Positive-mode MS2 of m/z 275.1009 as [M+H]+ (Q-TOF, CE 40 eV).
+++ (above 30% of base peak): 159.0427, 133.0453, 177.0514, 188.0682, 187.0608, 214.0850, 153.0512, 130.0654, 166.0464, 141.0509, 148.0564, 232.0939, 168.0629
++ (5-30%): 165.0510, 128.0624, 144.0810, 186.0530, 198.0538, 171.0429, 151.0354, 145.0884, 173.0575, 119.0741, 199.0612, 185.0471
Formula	C12H13F3N2O2
Groups	urea, benzene ring, morpholine, trifluoromethyl
Name	2-[4-(trifluoromethyl)phenyl]morpholine-4-carboxamide
Smiles	NC(=O)N1CCOC(c2ccc(C(F)(F)F)cc2)C1
